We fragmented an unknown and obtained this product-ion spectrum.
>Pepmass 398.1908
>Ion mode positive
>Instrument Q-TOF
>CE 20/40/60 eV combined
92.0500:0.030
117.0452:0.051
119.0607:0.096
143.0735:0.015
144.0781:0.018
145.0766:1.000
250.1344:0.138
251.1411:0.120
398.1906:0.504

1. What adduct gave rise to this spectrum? [M+H]+
2. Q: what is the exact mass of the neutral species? 397.1824
3. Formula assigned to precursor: C22H28N3O2S+
4. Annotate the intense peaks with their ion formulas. 250.1344 C16H16N3+, 145.0766 C9H9N2+, 119.0607 C7H7N2+, 117.0452 C7H5N2+, 92.0500 C6H6N+
5. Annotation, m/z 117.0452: C7H5N2+
6. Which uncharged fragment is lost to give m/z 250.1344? C6H12O2S
7. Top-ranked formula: C22H27N3O2S
8. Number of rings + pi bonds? 11
9. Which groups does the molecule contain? aniline nitrogen, benzene ring, pyridine, imidazole
10. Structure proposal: Cc1cccc2nc(CNc3cccc(CS(=O)(=O)C4CCCCC4)c3)cn12
